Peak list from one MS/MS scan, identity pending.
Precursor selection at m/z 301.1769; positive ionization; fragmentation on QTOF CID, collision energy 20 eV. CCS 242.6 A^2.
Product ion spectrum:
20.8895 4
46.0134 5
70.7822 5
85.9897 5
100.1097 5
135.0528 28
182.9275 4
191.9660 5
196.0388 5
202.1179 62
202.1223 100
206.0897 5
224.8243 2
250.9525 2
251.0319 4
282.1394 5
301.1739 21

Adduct [M+H]+ -> M = 301.1769 - 1.0073 = 300.1696 Da
21 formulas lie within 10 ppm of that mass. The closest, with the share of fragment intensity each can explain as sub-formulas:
C15H20N6O -0.8 ppm, 80%
C10H20F4N6 +3.6 ppm, 67%
C12H21FN6O2 -4.6 ppm, 78%
Rather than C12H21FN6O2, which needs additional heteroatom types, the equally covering C15H20N6O is selected (-0.8 ppm, RDBE 9).
Assigned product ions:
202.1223 C13H16NO+, loss of C2H5N5
135.0528 C7H7N2O+, loss of C8H14N4
100.1097 C6H14N+, loss of C9H7N5O
Cleavage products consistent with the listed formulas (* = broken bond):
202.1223 *C(=O)c1ccc(N2CCCCCC2)cc1
100.1097 *N1CCCCCC1
On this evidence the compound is 4-(azepan-1-yl)-N-[(1H-1,2,3,4-tetrazol-5-yl)methyl]benzamide (C15H20N6O), SMILES C1CCCN(c2ccc(C(=O)NCc3nnn[nH]3)cc2)CC1.
